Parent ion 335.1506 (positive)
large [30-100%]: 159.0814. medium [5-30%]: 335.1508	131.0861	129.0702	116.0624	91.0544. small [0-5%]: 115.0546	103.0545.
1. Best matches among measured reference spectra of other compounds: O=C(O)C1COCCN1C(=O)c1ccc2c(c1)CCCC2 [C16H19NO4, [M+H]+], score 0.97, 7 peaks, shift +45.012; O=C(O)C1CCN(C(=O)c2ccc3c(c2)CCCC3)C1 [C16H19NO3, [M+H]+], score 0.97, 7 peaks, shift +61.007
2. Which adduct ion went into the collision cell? [M+H]+
3. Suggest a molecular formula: C19H18N4O2
4. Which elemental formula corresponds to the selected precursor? C19H19N4O2+
5. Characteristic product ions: 91.0544 = benzyl/tropylium
6. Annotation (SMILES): O=C(NCc1nc(-c2ccccn2)no1)c1ccc2c(c1)CCCC2
7. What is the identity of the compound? N-{[3-(pyridin-2-yl)-1,2,4-oxadiazol-5-yl]methyl}-5,6,7,8-tetrahydronaphthalene-2-carboxamide
8. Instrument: Bruker timsTOF Pro 2
9. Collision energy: 20/40/60 eV combined
10. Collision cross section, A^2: 191.7
